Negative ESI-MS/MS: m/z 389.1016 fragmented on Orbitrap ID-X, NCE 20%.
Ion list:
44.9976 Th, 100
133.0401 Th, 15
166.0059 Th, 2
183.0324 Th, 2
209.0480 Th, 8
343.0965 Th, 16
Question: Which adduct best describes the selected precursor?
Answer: [M+HCOO]-
Question: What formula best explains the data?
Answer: C17H17ClN4O2
Question: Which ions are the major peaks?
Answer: 343.0965 C17H16ClN4O2-, 209.0480 C10H10ClN2O-, 133.0401 C7H5N2O-
Question: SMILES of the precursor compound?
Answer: O=C(NCCn1cc(-c2ccoc2)cn1)NCc1ccc(Cl)cc1
